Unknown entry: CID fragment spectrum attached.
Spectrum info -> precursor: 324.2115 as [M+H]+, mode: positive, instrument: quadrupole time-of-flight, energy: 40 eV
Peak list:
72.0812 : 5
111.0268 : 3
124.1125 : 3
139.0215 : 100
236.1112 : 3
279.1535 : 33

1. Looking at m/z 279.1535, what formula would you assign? C15H23N2OS+
2. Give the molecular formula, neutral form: C17H29N3OS
3. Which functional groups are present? amide, tertiary amine, piperidine, thiophene
4. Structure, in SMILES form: Cc1cc(C(=O)NCC2CCN(CCN(C)C)CC2)c(C)s1
